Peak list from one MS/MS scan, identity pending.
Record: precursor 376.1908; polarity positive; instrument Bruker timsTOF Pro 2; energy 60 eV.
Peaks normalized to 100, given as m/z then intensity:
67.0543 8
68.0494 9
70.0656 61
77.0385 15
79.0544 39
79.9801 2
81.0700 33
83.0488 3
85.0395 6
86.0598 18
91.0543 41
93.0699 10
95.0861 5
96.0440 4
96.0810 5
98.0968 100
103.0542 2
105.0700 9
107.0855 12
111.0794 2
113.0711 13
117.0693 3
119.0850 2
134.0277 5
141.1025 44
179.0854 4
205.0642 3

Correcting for [M+H]+, the parent compound comes out at 376.1908 - 1.0073 = 375.1835 Da.
At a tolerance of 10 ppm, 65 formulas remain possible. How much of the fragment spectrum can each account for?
C14H23F2N7O3 +1.3 ppm, 99%
C16H29N3O5S +1.9 ppm, 100%
C18H26N5O2P +3.0 ppm, 99%
C17H22FN7O2 +4.3 ppm, 99%
The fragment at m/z 79.9801 argues against C14H23F2N7O3, since only C16H29N3O5S gives a fit, namely H2NO2S+.
The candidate C16H29N3O5S wins on explained fragment intensity; error +1.9 ppm, RDBE 4.
My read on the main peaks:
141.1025 C7H13N2O+, loss of C9H17NO4S
113.0711 C5H9N2O+, loss of C11H21NO4S
98.0968 C6H12N+, loss of C10H18N2O5S
91.0543 C7H7+, loss of C9H23N3O5S
86.0598 C4H8NO+, loss of C12H22N2O4S
81.0700 C6H9+, loss of C10H21N3O5S
79.0544 C6H7+, loss of C10H23N3O5S
77.0385 C6H5+, loss of C10H25N3O5S
70.0656 C4H8N+, loss of C12H22N2O5S; pyrrolinium (proline/pyrrolidine immonium)
Likely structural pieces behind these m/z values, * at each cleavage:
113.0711 *NC(=O)N1CCC(*)C1
70.0656 *C1CCN(*)C1
Identified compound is N-{1,9-dioxaspiro[5.5]undecan-4-yl}-3-(ethylsulfamoyl)pyrrolidine-1-carboxamide; C16H29N3O5S; O=S(=O)(NCC)C1CCN(C(=O)NC2CCOC3(CCOCC3)C2)C1
